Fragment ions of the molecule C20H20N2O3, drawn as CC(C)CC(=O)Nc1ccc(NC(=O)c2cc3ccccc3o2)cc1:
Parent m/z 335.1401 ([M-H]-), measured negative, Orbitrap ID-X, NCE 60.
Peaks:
(105.0457 5);
(117.0345 100);
(133.0406 49);
(217.0984 35)
